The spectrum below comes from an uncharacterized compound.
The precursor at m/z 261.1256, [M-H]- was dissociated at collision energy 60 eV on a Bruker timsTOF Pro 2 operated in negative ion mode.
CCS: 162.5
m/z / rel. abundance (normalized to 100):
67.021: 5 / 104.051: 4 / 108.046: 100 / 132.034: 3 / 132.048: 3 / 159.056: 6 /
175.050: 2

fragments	159.056 C9H7N2O-, 108.046 C6H6NO-, 104.051 C7H6N-
formula	C14H18N2O3
rdbe	7
groups	amide; pyridine; morpholine
smiles	Cc1ccc(C(=O)N2CCOC3CCCC32)c(=O)[nH]1
